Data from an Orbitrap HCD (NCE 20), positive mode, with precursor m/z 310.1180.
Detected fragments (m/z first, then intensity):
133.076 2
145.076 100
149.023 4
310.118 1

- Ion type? [M+H]+
- Possible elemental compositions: C17H15N3O3 (-2.0 ppm), C12H15F4N3O2 (+2.2 ppm), C7H16ClF4N7 (+5.0 ppm); 21 CHNOPSFCl formulas within 5 ppm
- Which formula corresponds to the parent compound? C17H15N3O3
- Annotated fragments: 149.023 C8H5O3+; 145.076 C9H9N2+
- Which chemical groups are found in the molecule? amide; benzene ring; pyrazole
- Enter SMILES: Cn1nc(CNC(=O)c2ccc3c(c2)OCO3)c2ccccc21
